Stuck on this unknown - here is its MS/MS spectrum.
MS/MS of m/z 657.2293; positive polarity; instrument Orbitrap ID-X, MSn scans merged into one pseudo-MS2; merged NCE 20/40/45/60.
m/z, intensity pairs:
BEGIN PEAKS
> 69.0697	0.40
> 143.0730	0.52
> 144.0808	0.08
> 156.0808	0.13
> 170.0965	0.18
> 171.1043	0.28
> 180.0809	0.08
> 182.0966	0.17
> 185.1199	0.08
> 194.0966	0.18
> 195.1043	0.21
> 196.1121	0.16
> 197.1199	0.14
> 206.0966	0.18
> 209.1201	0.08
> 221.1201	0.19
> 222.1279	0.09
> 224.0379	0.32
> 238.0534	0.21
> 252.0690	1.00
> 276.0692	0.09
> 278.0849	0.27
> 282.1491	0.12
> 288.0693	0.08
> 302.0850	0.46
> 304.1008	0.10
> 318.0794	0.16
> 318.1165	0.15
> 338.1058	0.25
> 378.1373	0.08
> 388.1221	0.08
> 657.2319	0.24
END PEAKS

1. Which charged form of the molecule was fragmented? [M]+
2. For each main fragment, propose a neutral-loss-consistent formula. 302.0850 C16H16NO3S+; 252.0690 C12H14NO3S+; 69.0697 C5H9+
3. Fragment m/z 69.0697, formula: C5H9+
4. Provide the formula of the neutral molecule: C33H41N2O8S2+
5. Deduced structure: CCN1C(=CC=CC=CC2=[N+](CCCCCC(=O)O)c3ccc(S(=O)(=O)O)cc3C2(C)C)C(C)(C)c2cc(S(=O)(=O)O)ccc21
